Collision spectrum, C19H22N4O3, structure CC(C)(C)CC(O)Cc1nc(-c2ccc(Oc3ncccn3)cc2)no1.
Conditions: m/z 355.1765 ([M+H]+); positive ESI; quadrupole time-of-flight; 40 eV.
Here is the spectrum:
83.0858 : 44 (C6H11+); 117.0467 : 42 (C7H5N2+); 130.0656 : 54; 144.0581 : 28; 155.0618 : 42 (C10H7N2+); 170.0724 : 494; 171.0628 : 217; 172.0619 : 36 (C10H8N2O+); 184.0881 : 60; 185.0784 : 55; 186.0690 : 49; 198.0670 : 309; 211.0652 : 31; 213.0782 : 1000 (C11H9N4O+); 214.0728 : 183; 227.0942 : 88 (C12H11N4O+); 254.0811 : 41; 255.0888 : 30 (C13H11N4O2+); 312.1714 : 44; 355.1786 : 93 (C19H23N4O3+)
